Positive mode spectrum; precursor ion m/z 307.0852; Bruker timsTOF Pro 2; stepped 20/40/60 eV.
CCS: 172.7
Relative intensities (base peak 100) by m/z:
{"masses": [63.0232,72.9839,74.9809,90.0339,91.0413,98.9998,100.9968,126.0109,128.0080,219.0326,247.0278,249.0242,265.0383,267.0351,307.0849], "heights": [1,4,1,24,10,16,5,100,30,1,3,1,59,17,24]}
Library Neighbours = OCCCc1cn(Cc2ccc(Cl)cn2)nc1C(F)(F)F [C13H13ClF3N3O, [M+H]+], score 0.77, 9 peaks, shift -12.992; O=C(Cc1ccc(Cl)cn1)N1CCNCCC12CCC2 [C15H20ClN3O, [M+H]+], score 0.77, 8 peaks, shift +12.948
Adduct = [M+H]+
Neutral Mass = 306.0771
Candidate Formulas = C9H18F3N2O2PS (+0.2 ppm), C15H15ClN2O3 (+2.6 ppm), C13H19FO3S2 (+6.4 ppm), C10H13ClF2N6O (-9.2 ppm), C11H16F5O2P (-9.4 ppm); 69 CHNOPSFCl formulas within 10 ppm
Formula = C15H15ClN2O3
Fragments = 265.0383 C12H10ClN2O3+; 247.0278 C12H8ClN2O2+; 126.0109 C6H5ClN+; 91.0413 C6H5N+; 90.0339 C6H4N+
Smiles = c1c(C(=O)OC(C)C)ccn(Cc2ccc(Cl)cn2)c1=O
Name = propan-2-yl 1-[(5-chloropyridin-2-yl)methyl]-2-oxo-1,2-dihydropyridine-4-carboxylate
